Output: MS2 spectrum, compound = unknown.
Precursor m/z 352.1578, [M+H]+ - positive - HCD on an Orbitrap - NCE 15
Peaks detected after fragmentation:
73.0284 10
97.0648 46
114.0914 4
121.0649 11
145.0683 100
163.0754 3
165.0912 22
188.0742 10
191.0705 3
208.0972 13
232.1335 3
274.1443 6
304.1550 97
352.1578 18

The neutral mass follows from [M+H]+ as 352.1578 - 1.0073 = 351.1505 Da.
Mass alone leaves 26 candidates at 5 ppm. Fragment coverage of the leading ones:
C18H25NO4S +0.3 ppm, 100%
C16H27F2NOS2 +0.9 ppm, 86%
C11H25N7O2S2 -1.7 ppm, 93%
C13H26ClN5O2S +2.7 ppm, 70%
C11H22FN7O3S +4.7 ppm, 99%
Fragment-based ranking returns C18H25NO4S; error = +0.3 ppm, RDBE = 7.
Top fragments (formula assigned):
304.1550 C17H22NO4+, loss of methanethiol (CH4S)
274.1443 C16H20NO3+, loss of C2H6OS
208.0972 C11H14NO3+, loss of C7H12OS
188.0742 C8H14NO2S+, loss of C10H12O2
165.0912 C10H13O2+, loss of C8H13NO2S
145.0683 C7H13OS+, loss of C11H13NO3
121.0649 C8H9O+, loss of C10H17NO3S
97.0648 C6H9O+, loss of C12H17NO3S
73.0284 C3H5O2+, loss of C15H21NO2S
Fragment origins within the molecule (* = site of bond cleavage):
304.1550 *C1(CNC(=O)C2OCCOC2c2ccccc2)CCOCC1
208.0972 *NC(=O)C1OCCOC1c1ccccc1
188.0742 *C(=O)NCC1(SC)CCOCC1
165.0912 *C1OCCOC1c1ccccc1
Everything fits CSC1(CNC(=O)C2OCCOC2c2ccccc2)CCOCC1, a C18H25NO4S molecule.
Positional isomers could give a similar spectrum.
